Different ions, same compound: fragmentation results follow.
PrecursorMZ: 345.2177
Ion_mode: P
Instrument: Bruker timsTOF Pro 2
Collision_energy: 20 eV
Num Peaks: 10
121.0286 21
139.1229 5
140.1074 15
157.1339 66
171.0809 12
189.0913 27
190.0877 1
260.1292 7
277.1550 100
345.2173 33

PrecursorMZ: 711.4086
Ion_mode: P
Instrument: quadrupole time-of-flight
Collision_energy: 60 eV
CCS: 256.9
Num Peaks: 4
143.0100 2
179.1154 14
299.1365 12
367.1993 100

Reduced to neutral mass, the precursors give 344.2104 from 345.2177 as [M+H]+; 344.2097 from 711.4086 as [2M+Na]+.
Formula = C20H28N2O3
Fragments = from the [M+H]+ precursor, 277.1550 C15H21N2O3+, 189.0913 C12H13O2+, 157.1339 C8H17N2O+, 140.1074 C8H14NO+, 121.0286 C7H5O2+
Smiles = NC(=O)CCC1CCCN(C(=O)c2ccccc2OC2CCCC2)C1
